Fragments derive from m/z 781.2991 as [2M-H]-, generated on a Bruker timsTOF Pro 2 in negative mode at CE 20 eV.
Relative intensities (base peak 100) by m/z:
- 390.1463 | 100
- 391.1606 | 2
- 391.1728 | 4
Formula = C22H21N3O4
Precursor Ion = C44H41N6O8-
